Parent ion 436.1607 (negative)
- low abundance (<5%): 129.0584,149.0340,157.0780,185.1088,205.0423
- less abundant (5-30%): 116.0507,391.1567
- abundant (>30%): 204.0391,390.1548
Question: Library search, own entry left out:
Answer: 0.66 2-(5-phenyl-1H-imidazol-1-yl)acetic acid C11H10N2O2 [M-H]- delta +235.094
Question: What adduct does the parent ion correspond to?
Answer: [M+HCOO]-
Question: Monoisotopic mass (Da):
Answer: 391.1620
Question: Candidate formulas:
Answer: C14H32ClFN3O2PS (-0.1 ppm), C19H20F3N5O (+1.3 ppm), C18H24F3NO5 (+4.7 ppm), C10H26FN7O6S (-6.2 ppm); 97 CHNOPSFCl formulas within 10 ppm
Question: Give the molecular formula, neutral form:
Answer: C19H20F3N5O
Question: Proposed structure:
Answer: Cn1cc(CNC(=O)N2CCCn3c(cc4ccccc43)C2)c(C(F)(F)F)n1
Question: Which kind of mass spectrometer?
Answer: Bruker timsTOF Pro 2
Question: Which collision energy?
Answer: stepped 20/40/60 eV
Question: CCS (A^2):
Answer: 201.0
